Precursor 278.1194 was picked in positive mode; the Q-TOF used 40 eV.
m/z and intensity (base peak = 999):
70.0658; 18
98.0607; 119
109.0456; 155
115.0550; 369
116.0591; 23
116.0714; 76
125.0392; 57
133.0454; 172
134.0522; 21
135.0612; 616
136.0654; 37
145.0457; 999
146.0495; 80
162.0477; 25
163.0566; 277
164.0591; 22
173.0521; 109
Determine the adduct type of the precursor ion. [M+H]+. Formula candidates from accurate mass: C7H18ClF2N5O2 (+1.5 ppm), C15H16FNO3 (+2.5 ppm), C10H17ClFN5O (+5.6 ppm), C9H18F3NO5 (-5.7 ppm); 22 CHNOPSFCl formulas within 10 ppm. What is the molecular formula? C15H16FNO3. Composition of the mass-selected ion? C15H17FNO3+. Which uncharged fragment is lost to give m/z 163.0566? C5H9NO2. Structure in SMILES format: O=C(O)C1CCN(C(=O)C2CC2c2cccc(F)c2)C1.
